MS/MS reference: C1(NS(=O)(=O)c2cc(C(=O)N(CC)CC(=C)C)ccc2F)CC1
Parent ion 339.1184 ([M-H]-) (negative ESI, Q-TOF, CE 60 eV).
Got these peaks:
pico 63.964 intens. 6 [O2S-]
pico 64.972 intens. 3 [HO2S-]
pico 82.964 intens. 3
pico 89.026 intens. 9
pico 95.030 intens. 12 [C6H4F-]
pico 96.045 intens. 3 [C5H6NO-]
pico 102.036 intens. 3
pico 128.050 intens. 7
pico 128.053 intens. 3
pico 131.038 intens. 25
pico 144.047 intens. 3
pico 146.061 intens. 3 [C9H8NO-]
pico 160.077 intens. 31 [C10H10NO-]
pico 171.068 intens. 11 [C11H9NO-]
pico 172.078 intens. 4
pico 200.108 intens. 100 [C13H14NO-]
CCS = 178.3
